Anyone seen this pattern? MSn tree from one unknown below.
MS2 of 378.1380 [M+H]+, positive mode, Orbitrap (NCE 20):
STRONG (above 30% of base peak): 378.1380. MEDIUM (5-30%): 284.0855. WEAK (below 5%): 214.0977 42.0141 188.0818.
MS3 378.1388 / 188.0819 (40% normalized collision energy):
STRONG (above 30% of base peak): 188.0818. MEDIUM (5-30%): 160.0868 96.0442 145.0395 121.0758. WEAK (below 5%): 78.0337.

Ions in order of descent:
C20H20N5OS+, minus C10H10N2S gives C10H10N3O+
Chemical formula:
C20H19N5OS
Compound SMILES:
c1ccc2sc(N3CCN(c4cc(=O)n5ccccc5n4)CC3)nc2c1C
